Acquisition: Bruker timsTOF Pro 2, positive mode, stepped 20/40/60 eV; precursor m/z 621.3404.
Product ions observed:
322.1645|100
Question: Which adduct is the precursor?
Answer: [2M+Na]+
Question: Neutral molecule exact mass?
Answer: 299.1746
Question: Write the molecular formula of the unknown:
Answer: C16H21N5O
